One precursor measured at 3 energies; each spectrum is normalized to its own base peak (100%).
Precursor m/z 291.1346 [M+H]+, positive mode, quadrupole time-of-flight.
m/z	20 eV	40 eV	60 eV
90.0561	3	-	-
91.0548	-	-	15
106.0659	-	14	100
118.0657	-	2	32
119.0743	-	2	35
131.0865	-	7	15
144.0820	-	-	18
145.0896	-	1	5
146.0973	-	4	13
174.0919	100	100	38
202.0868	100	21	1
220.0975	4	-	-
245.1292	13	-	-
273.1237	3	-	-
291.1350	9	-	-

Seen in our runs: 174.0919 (C11H12NO+) tops the low-energy scan, 106.0659 (C7H8N+) tops the high-energy scan.
formula: C15H18N2O4
smiles: CC(NC(=O)Cc1ccc(N2CCCC2=O)cc1)C(=O)O
name: (2R)-2-{2-[4-(2-oxopyrrolidin-1-yl)phenyl]acetamido}propanoic acid
